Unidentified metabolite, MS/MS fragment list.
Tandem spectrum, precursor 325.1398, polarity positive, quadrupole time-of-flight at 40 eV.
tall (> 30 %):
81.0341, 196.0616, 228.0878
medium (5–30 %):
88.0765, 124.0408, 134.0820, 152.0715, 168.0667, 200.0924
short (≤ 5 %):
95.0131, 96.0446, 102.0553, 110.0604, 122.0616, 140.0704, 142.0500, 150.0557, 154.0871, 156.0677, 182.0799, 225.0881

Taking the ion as [M+H]+, the neutral mass is 325.1398 - 1.0073 = 324.1325 Da.
Only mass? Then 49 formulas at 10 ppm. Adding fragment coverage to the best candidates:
C15H20N2O6 +1.2 ppm, 100%
C13H22F2N2O3S +1.9 ppm, 99%
C16H16N6O2 -2.9 ppm, 100%
C9H21N6O5P +4.4 ppm, 88%
C16H21FN2O2S +5.4 ppm, 85%
Candidates C15H20N2O6 and C16H16N6O2 explain the spectrum equally; C15H20N2O6 is correct (+1.2 ppm, RDBE 7).
Given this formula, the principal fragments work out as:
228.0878 C10H14NO5+, loss of C5H7NO
196.0616 C9H10NO4+, loss of C6H11NO2
168.0667 C8H10NO3+, loss of C7H11NO3
134.0820 C5H12NO3+, loss of C10H9NO3
124.0408 C6H6NO2+, loss of C9H15NO4
88.0765 C4H10NO+, loss of C11H11NO5
81.0341 C5H5O+, loss of C10H16N2O5
Candidate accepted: o1cccc1CN1CC(C(=O)N(CCOC)CC(=O)O)CC1=O, C15H20N2O6.
